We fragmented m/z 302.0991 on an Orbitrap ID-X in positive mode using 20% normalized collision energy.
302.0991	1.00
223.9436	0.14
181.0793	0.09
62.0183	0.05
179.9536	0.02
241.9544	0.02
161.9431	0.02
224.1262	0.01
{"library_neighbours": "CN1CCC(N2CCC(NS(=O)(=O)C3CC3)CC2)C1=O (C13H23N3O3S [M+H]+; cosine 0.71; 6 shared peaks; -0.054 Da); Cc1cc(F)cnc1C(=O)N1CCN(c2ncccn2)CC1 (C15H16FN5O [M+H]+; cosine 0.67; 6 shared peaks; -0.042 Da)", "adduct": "[M+H]+", "formula": "C12H19N3O2S2", "rdbe": "5", "smiles": "Cc1cnc(N2CCCC(NS(=O)(=O)C3CC3)C2)s1", "name": "N-[1-(5-methyl-1,3-thiazol-2-yl)piperidin-3-yl]cyclopropanesulfonamide"}
